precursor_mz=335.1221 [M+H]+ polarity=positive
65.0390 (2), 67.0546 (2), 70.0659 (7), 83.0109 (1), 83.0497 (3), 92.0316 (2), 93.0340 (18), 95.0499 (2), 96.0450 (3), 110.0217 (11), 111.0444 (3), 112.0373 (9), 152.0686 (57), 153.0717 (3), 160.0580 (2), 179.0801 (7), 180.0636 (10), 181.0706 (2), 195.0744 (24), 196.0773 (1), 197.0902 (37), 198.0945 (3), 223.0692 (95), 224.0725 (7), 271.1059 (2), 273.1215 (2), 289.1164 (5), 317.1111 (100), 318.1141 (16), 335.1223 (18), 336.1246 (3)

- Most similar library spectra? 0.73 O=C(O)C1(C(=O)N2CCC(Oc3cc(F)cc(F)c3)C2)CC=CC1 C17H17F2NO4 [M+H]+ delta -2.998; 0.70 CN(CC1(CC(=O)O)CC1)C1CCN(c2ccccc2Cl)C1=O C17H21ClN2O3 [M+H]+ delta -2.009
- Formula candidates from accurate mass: C11H18F4N2O5 (-1.1 ppm), C14H17F3N2O4 (+2.3 ppm), C8H20ClFN6O5 (-5.8 ppm), C11H18N4O8 (+7.1 ppm); 76 CHNOPSFCl formulas within 10 ppm
- Predicted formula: C14H17F3N2O4
- Assign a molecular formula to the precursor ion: C14H18F3N2O4+
- Fragment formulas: 317.1111 C14H16F3N2O3+, 223.0692 C8H10F3N2O2+, 197.0902 C7H12F3N2O+, 195.0744 C7H10F3N2O+, 180.0636 C7H9F3NO+, 152.0686 C6H9F3N+, 110.0217 C3H3F3N+, 93.0340 C6H5O+
- Parent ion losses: H2O (water) to 317.1111
- SMILES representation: O=C1C(NC(=O)C2(C(=O)O)CC=CC2)CCCN1CC(F)(F)F
- Instrument: Bruker timsTOF Pro 2
- Energy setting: stepped 20/40/60 eV
- CCS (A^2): 169.4
